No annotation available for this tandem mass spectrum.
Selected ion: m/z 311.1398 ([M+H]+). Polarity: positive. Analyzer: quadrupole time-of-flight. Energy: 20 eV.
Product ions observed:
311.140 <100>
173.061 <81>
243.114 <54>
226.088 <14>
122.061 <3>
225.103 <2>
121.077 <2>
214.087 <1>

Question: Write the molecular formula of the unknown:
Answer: C18H18N2O3
Question: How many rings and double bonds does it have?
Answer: 11
Question: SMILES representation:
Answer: CCc1ccc2occ(C(=O)NCc3cnc(C4CC4)o3)c2c1
Question: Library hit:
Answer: N-[(2-cyclopropyl-1,3-oxazol-5-yl)methyl]-5-ethyl-1-benzofuran-3-carboxamide
